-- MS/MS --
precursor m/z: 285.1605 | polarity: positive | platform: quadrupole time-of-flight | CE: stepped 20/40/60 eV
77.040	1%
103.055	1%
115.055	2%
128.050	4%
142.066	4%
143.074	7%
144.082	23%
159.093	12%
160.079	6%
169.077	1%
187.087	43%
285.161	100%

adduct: [M+H]+
formula: C17H20N2O2
smiles: Cc1cc(C(=O)NC2CCC(O)CC2)c2ccccc2n1
